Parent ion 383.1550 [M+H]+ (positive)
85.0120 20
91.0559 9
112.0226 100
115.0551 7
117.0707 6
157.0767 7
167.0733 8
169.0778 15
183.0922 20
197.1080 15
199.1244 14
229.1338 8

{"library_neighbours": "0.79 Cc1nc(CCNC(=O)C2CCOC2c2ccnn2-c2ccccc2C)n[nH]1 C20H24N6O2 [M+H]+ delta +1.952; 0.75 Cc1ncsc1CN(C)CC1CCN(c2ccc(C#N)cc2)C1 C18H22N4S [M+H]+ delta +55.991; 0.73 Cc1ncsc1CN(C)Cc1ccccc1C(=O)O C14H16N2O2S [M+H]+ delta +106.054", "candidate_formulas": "C11H24FN8O2PS (+3.3 ppm), C20H22N4O2S (+3.6 ppm), C11H26Cl2F2N6O2 (+3.9 ppm), C17H20F2N4O4 (+6.4 ppm), C19H26O6S (+7.1 ppm); 115 CHNOPSFCl formulas within 10 ppm", "formula": "C20H22N4O2S", "name": "(2S,3S)-2-[1-(2-methylphenyl)-1H-pyrazol-5-yl]-N-[2-(1,3-thiazol-4-yl)ethyl]oxolane-3-carboxamide", "smiles": "Cc1ccccc1-n1nccc1C1OCCC1C(=O)NCCc1cscn1", "instrument": "Bruker timsTOF Pro 2", "collision_energy": "60 eV", "ccs": "191.6"}
